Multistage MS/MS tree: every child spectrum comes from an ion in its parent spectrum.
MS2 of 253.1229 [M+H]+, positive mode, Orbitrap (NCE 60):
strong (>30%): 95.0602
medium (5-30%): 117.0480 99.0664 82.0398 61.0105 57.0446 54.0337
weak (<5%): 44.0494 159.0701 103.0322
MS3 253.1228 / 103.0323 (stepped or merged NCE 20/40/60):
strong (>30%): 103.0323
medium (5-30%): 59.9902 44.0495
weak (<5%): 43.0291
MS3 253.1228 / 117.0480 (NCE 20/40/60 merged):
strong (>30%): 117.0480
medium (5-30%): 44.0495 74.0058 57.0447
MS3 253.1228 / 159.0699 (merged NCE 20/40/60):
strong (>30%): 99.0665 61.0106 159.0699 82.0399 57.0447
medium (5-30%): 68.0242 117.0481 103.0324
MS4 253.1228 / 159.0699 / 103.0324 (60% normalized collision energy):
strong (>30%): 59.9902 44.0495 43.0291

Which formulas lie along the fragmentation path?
C10H17N6S+, minus C6H8N4 gives C4H9N2S+
C10H17N6S+, minus C5H6N2 gives C5H11N4S+, minus C2H4N2 gives C3H7N2S+
So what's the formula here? C10H16N6S
Which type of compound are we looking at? Organoheterocyclic compounds > Azoles > Imidazoles
Connectivity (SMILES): CN=C(NC#N)NCCSCc1nc[nH]c1C
Name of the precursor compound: cimetidine
